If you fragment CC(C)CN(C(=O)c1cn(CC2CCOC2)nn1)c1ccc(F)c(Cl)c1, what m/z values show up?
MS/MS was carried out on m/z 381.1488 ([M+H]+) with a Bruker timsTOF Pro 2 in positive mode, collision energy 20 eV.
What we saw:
112.0764;15 | 180.0770;29 C8H10N3O2+ | 220.1092;21 | 242.0746;19 | 247.1246;26 | 254.0751;36 |
262.1113;14 | 275.1188;14 | 281.0861;16 | 283.1016;79 | 318.1746;54 | 381.1493;100 C18H23ClFN4O2+
